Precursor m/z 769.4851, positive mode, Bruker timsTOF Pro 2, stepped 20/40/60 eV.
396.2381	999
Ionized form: [2M+Na]+
Empirical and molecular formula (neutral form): C20H31N5O2
Assign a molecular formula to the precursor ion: C40H62N10NaO4+
Structural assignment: CC(=O)N(Cc1cncnc1)C1CCCN(C(=O)NCC2CCCC2)CC1
